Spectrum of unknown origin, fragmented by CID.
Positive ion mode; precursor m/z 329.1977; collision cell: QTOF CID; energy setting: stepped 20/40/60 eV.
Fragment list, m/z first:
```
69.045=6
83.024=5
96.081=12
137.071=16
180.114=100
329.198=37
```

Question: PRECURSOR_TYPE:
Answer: [M+H]+
Question: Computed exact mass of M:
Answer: 328.1899
Question: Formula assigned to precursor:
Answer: C18H25N4O2+
Question: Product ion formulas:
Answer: 180.114 C9H14N3O+; 137.071 C7H9N2O+; 96.081 C6H10N+
Question: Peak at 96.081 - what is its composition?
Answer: C6H10N+
Question: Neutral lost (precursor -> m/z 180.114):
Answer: C9H11NO
Question: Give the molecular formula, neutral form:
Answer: C18H24N4O2
Question: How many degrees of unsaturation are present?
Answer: 9
Question: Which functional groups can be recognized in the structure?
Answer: amide, tertiary amine, benzene ring, piperidine
Question: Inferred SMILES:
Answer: CCc1cccc(NC(=O)CN2CCC(c3nc(C)no3)CC2)c1
